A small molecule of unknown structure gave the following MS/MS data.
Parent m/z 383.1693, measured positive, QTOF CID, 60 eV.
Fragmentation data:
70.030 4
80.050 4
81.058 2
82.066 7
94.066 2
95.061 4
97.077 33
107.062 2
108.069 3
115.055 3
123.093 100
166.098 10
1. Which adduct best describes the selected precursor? [M+H]+
2. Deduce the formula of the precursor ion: C18H22F3N4O2+
3. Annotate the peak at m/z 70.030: C3H4NO+
4. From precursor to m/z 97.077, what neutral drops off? C13H13F3N2O2
5. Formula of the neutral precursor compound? C18H21F3N4O2
6. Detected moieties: urea, benzene ring, pyrazole, trifluoromethyl
7. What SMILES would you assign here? Cc1nn(C)cc1C(C)NC(=O)NC1(c2cccc(OC(F)(F)F)c2)CC1
